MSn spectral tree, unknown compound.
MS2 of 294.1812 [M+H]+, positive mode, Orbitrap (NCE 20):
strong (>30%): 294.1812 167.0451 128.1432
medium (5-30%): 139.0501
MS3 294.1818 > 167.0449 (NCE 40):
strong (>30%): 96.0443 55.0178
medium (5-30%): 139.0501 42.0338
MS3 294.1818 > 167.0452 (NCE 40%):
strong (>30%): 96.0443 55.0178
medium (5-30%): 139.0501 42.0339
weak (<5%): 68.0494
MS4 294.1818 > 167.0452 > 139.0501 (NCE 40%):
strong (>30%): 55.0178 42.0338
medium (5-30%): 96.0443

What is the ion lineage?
C15H24N3O3+ -(C8H17N)-> C7H7N2O3+ -(CO)-> C6H7N2O2+
Question: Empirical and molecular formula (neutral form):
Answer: C15H23N3O3
Question: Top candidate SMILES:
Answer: Cc1[nH]c(=O)[nH]c(=O)c1CC(=O)N1CC(C)CCCC1C
